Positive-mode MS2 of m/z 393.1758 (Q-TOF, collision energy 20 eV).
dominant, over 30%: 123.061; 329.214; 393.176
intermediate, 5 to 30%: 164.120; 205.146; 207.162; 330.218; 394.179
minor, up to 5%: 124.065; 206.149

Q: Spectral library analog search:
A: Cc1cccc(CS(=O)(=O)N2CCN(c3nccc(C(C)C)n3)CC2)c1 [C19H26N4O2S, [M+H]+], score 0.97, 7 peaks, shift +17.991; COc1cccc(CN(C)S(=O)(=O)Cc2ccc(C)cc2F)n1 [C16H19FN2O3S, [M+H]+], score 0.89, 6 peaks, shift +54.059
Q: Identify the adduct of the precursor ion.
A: [M+H]+
Q: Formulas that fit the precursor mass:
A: C19H25FN4O2S (+0.8 ppm), C15H28ClF3N2O4 (-1.1 ppm), C20H34Cl2OS (-5.7 ppm); 115 CHNOPSFCl formulas within 10 ppm
Q: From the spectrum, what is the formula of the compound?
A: C19H25FN4O2S
Q: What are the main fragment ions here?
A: 123.061 C8H8F+
Q: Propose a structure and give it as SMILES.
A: Cc1ccc(CS(=O)(=O)N2CCN(c3nccc(C(C)C)n3)CC2)cc1F
